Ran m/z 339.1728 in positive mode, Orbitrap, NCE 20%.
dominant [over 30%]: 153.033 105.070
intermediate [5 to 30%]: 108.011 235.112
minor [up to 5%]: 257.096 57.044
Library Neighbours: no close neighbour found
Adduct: [M+H]+
Candidate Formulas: C15H28FO5P (-0.9 ppm), C17H26N2O3S (-2.6 ppm), C17H23F5O (-4.1 ppm), C7H22ClF3N10 (-4.2 ppm), C10H26N8OS2 (-4.7 ppm); 23 CHNOPSFCl formulas within 5 ppm
Formula: C17H26N2O3S
Fragments: 153.033 C3H9N2O3S+, 108.011 C2H6NO2S+, 105.070 C8H9+
Smiles: CC(NC(=O)CN(C1CCCCC1)S(C)(=O)=O)c1ccccc1
